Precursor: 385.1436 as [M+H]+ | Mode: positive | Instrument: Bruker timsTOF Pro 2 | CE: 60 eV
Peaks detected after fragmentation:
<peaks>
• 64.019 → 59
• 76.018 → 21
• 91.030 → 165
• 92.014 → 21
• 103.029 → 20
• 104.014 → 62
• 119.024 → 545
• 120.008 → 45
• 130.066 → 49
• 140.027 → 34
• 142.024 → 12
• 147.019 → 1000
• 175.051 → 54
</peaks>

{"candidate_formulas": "C17H22ClFN4O3 (-0.3 ppm), C20H23F3O2S (-2.0 ppm), C20H21ClN4O2 (+2.7 ppm), C10H18F6N6O3 (+4.9 ppm), C11H20F3N8O2P (-9.3 ppm); 127 CHNOPSFCl formulas within 10 ppm", "formula": "C20H21ClN4O2", "fragments": "147.019 C7H3N2O2+, 119.024 C6H3N2O+, 104.014 C6H2NO+, 91.030 C5H3N2+, 64.019 C4H2N+", "groups": "amide, aniline nitrogen, benzene ring, pyridine, aryl chloride", "name": "1-(2-chlorophenyl)-4-{3-ethyl-[1,2]oxazolo[5,4-b]pyridine-5-carbonyl}-1,4-diazepane", "smiles": "CCc1noc2ncc(C(=O)N3CCCN(c4ccccc4Cl)CC3)cc12"}
